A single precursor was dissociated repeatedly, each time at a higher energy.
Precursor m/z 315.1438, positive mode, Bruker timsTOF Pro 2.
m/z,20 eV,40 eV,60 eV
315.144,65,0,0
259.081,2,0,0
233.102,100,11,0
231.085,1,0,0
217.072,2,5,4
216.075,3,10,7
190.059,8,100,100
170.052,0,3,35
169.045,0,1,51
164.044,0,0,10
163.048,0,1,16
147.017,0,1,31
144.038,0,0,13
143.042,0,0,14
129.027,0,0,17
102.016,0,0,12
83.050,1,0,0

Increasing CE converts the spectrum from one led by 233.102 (C9H12F3N4+) to one led by 190.059 (C7H7F3N3+).
adduct: [M+H]+
fragments: 233.102 C9H12F3N4+, 216.075 C9H9F3N3+, 190.059 C7H7F3N3+, 170.052 C7H6F2N3+, 164.044 C5H5F3N3+, 147.017 C5H2F3N2+
formula: C14H17F3N4O
smiles: C=CCCC(=O)N1CCN(c2nccc(C(F)(F)F)n2)CC1
